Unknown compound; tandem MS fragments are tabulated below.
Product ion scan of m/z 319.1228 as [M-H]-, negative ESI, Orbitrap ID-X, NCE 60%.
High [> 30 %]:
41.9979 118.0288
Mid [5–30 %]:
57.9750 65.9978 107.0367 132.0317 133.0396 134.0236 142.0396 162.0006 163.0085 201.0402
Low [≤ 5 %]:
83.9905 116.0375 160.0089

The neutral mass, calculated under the [M-H]- assumption, is 319.1228 + 1.0073 = 320.1301 Da.
Searched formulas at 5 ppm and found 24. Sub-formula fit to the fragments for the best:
C13H22FN2O4P -0.1 ppm, 82%
C12H18F2N4O4 +1.5 ppm, 80%
C15H20N4O2S -1.9 ppm, 100%
Flag: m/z 201.0402 has no C13H22FN2O4P-derived formula; C15H20N4O2S gives C9H5N4O2-.
With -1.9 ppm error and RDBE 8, C15H20N4O2S fits the fragments better than the alternatives.
Fragment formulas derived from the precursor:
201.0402 C9H5N4O2-, loss of C6H14S
41.9979 CNO-, loss of C14H19N3OS; cyanate
The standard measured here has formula C15H20N4O2S and structure CCCSc1n[nH]c(=O)nc1Nc1ccccc1OC(C)C.
